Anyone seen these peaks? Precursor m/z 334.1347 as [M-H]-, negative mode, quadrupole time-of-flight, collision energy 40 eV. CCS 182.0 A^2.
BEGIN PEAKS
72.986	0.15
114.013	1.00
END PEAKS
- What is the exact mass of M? 335.1416
- Formula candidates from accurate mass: C15H21N5O2S (+1.1 ppm), C16H22N3O3P (+6.3 ppm), C13H20F3N5S (+8.4 ppm), C9H21ClF3N7O (-8.5 ppm); 46 CHNOPSFCl formulas within 10 ppm
- Composition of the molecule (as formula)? C15H21N5O2S
- Hydrogen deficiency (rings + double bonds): 8
- Structure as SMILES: c1(OC)ccccc1C(CNC(=O)Nc1nnc(C)s1)N(C)C
